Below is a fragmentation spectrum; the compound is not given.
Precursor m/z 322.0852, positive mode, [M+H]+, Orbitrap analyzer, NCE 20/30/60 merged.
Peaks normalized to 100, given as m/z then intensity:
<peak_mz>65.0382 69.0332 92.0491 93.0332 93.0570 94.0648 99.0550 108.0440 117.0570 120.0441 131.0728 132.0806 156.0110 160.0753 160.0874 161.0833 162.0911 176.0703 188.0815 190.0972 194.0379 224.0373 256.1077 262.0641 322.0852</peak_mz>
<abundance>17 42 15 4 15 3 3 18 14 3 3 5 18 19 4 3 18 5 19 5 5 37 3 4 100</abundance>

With [M+H]+ as the ion type, we get M = 322.0852 - 1.0073 = 321.0779.
Formula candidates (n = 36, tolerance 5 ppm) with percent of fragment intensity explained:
C14H15N3O4S -1.3 ppm, 98%
C12H9F2N7O2 -2.0 ppm, 87%
C13H13FN5O2P -3.6 ppm, 90%
C11H16FN3O5S -4.8 ppm, 89%
m/z 194.0379: C8H8N3OS+ (C14H15N3O4S); unassigned (C13H13FN5O2P).
In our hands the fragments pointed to C14H15N3O4S: -1.3 ppm, RDBE 9.
Peak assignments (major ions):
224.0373 C10H10NO3S+, loss of C4H6N2O
162.0911 C10H12NO+, loss of C4H4N2O3S
160.0753 C10H10NO+, loss of C4H6N2O3S
156.0110 C6H6NO2S+, loss of C8H10N2O2
132.0806 C9H10N+, loss of C5H6N2O4S
117.0570 C8H7N+, loss of C6H9N2O4S
93.0570 C6H7N+, loss of C8H9N2O4S
92.0491 C6H6N+, loss of C8H10N2O4S
69.0332 C4H5O+, loss of C10H11N3O3S
Output: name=N-(4-{[(5-methyl-3-isoxazolyl)amino]sulfonyl}phenyl)cyclopropanecarboxamide; formula=C14H15N3O4S; smiles=Cc1cc(NS(=O)(=O)c2ccc(NC(=O)C3CC3)cc2)no1
